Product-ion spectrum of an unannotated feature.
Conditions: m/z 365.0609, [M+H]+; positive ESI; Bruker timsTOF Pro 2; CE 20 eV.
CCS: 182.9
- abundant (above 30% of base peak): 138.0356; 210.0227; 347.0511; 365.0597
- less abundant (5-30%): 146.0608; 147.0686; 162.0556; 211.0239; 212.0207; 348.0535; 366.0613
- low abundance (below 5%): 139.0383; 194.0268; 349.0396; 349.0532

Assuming [M+H]+, what neutral mass results? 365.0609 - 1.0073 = 364.0536 Da.
Considering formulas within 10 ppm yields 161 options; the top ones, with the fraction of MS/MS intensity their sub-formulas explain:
C8H15ClF2N6O4S +1.1 ppm, 89%
C14H7F3N6O3 +1.2 ppm, 92%
C10H12F4N2O8 +1.8 ppm, 89%
C16H13FN2O5S +1.9 ppm, 92%
C13H18Cl2N4O2S +2.4 ppm, 89%
Candidates C16H13FN2O5S and C14H7F3N6O3 explain the spectrum equally; C16H13FN2O5S is correct (+1.9 ppm, RDBE 11).
Fragment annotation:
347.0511 C16H12FN2O4S+, loss of water (H2O)
138.0356 C7H5FNO+, loss of C9H9NO4S
Answer: C16H13FN2O5S, O=C1CCc2cc(S(=O)(=O)Nc3cc(C(=O)O)ccc3F)ccc2N1
